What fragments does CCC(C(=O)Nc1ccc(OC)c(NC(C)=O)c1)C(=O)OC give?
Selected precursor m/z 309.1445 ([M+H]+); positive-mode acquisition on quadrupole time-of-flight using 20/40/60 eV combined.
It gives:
108.068:9[C6H8N2+] 110.060:8 123.056:8 124.064:50 137.071:12[C7H9N2O+] 139.087:100[C7H11N2O+] 165.066:10[C8H9N2O2+] 179.082:8[C9H11N2O2+] 181.098:56[C9H13N2O2+] 191.046:13[C9H7N2O3+] 192.053:16[C9H8N2O3+] 207.077:26[C10H11N2O3+] 235.109:78[C12H15N2O3+] 267.134:30[C13H19N2O4+]
Ion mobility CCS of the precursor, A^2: 173.4
